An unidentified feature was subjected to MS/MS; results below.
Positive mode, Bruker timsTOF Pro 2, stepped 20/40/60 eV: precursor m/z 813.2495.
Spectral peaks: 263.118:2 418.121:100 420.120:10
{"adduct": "[2M+Na]+", "formula": "C21H21N3O3S", "smiles": "CCOc1ccc(C(=O)N2CSCC2C(=O)Nc2ccc3[nH]ccc3c2)cc1", "name": "3-(4-ethoxybenzoyl)-N-(1H-indol-5-yl)-1,3-thiazolidine-4-carboxamide"}
